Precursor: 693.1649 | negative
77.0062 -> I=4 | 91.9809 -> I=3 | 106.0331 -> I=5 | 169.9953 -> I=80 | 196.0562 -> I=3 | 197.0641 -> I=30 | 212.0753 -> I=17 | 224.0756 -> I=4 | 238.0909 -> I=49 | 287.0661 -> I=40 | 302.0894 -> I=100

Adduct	[2M-H]-
Formula	C14H21NO5S2
Fragments	302.0894 C13H20NO3S2-; 238.0909 C12H16NO2S-; 224.0756 C11H14NO2S-; 212.0753 C10H14NO2S-; 197.0641 C10H13O2S-; 169.9953 C3H8NO3S2-; 106.0331 C3H8NOS-; 77.0062 C2H5OS-
Rdbe	5
Smiles	C(=O)(O)Cc1c(C)cc(C)c(S(=O)(=O)NCCS(C)=O)c1C
Instrument	Bruker timsTOF Pro 2
Collision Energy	60 eV
Ccs	242.0
